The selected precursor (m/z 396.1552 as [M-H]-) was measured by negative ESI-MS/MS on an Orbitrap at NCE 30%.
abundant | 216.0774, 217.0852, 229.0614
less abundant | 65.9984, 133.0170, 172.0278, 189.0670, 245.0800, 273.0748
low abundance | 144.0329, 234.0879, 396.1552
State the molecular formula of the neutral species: C21H23N3O5
Compound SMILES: CCC(Nc1c(Nc2cccc(C(=O)N(C)C)c2O)c(=O)c1=O)c1ccc(C)o1
Identified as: Navarixin
